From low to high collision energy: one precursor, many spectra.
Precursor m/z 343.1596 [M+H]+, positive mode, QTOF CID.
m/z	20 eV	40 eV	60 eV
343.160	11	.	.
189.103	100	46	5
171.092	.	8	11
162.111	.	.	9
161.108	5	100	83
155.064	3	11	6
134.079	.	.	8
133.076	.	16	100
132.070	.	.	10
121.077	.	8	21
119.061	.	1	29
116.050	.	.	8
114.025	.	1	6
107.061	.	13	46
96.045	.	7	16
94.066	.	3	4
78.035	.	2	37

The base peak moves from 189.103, C11H13N2O+, at the lowest energy to 133.076, C8H9N2+, at the highest.
fragments: 189.103 C11H13N2O+, 171.092 C11H11N2+, 161.108 C10H13N2+, 155.064 C7H11N2S+, 133.076 C8H9N2+, 121.077 C7H9N2+, 119.061 C7H7N2+, 107.061 C6H7N2+
formula: C18H22N4OS
name: N-cyclopropyl-N-(4-methyl-1,3-thiazol-2-yl)-1-(pyridin-2-yl)piperidine-3-carboxamide
smiles: C1CC(C(=O)N(c2nc(C)cs2)C2CC2)CN(c2ccccn2)C1
